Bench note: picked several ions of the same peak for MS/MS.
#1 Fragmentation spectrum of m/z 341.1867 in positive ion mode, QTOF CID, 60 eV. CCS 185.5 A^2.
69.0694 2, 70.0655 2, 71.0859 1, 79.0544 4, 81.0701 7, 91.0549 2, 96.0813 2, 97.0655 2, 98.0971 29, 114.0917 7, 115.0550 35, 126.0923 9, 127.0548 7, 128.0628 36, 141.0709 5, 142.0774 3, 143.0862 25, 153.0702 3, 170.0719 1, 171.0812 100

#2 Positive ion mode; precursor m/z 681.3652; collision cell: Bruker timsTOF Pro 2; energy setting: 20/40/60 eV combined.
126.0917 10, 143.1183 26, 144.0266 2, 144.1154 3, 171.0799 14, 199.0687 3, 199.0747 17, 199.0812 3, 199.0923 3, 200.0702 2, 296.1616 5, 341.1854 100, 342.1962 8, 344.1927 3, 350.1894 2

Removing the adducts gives 340.1794 from 341.1867 as [M+H]+; 340.1790 from 681.3652 as [2M+H]+.
1. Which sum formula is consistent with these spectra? C20H24N2O3
2. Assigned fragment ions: from the [M+H]+ precursor, 171.0812 C12H11O+, 143.0862 C11H11+, 128.0628 C10H8+, 115.0550 C9H7+, 98.0971 C6H12N+
3. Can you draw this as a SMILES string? CC1CCC(C(N)=O)CN1C(=O)Cc1coc2cc3c(cc12)CCC3
4. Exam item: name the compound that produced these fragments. 1-(2-{5H,6H,7H-indeno[5,6-b]furan-3-yl}acetyl)-6-methylpiperidine-3-carboxamide
